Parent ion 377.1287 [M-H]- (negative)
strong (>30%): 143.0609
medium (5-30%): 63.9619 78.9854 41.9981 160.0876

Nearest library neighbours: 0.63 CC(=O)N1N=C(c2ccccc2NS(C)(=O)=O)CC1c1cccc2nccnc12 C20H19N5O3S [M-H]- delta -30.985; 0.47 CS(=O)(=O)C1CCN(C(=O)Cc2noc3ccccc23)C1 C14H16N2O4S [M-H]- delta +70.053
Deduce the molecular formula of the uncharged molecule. C17H22N4O4S
Assigned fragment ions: 160.0876 C9H10N3-, 78.9854 CH3O2S-, 63.9619 O2S-, 41.9981 CNO-
Q: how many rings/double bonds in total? 9
Best-matching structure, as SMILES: c12ccccc1nc(C(C)NC(=O)N1CCOC3(CCS(=O)(=O)C3)C1)[nH]2
Instrument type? Orbitrap ID-X
Which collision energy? NCE 60
